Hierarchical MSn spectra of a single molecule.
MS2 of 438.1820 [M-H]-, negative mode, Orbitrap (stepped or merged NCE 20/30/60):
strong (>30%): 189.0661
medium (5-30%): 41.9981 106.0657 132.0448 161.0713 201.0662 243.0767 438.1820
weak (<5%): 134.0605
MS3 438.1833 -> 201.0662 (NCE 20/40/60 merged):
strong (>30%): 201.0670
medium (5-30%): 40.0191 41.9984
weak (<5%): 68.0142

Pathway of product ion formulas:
C27H24N3O3- -(C16H15NO)-> C11H9N2O2-
Formula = C27H25N3O3
Smiles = C1(=O)NC(CCC(=O)N2Cc3ccccc3-c3ccccc3C2)C(=O)N1c1cccc(C)c1
